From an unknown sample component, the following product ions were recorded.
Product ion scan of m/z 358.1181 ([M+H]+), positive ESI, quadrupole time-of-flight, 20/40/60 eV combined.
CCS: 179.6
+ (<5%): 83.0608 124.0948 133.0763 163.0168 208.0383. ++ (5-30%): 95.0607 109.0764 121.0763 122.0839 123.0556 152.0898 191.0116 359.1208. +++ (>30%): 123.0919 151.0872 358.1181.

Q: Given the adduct [M+H]+, what is the neutral mass? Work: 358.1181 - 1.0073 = 357.1108 Da.
Taking C16H15F4N3O2 from the 91 candidates at 10 ppm (+2.2 ppm error, RDBE 9).
Product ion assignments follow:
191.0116 C8H3F4O+, loss of C8H13N3O
123.0919 C7H11N2+, loss of C9H5F4NO2
123.0556 C6H7N2O+, loss of C10H9F4NO
121.0763 C7H9N2+, loss of C9H7F4NO2
95.0607 C5H7N2+, loss of C11H9F4NO2
Observed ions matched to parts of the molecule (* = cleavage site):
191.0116 *C(=O)c1cccc(C(F)(F)F)c1F
Confirmed: C1CC(NC(=O)c2cccc(C(F)(F)F)c2F)(c2nc(C)c[nH]2)CO1 (C16H15F4N3O2).
